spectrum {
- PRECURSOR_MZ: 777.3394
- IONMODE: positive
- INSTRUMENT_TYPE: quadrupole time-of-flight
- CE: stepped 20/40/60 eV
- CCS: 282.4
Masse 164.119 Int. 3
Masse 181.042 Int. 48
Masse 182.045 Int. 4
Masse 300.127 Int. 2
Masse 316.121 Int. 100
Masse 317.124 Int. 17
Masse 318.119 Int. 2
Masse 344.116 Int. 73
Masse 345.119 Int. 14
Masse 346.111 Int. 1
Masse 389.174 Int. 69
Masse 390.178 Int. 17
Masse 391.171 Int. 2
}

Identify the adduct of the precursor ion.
[2M+H]+
Which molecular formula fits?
C20H25ClN4O2
Peak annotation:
389.174 C20H26ClN4O2+, 344.116 C18H19ClN3O2+, 316.121 C17H19ClN3O+, 181.042 C10H10ClO+
Translate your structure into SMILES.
c12c(cnn1C)C(C(=O)N(C)C)N(C(=O)c1ccc(C(C)C)c(Cl)c1)CC2
Identify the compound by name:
5-[3-chloro-4-(propan-2-yl)benzoyl]-N,N,1-trimethyl-1H,4H,5H,6H,7H-pyrazolo[4,3-c]pyridine-4-carboxamide
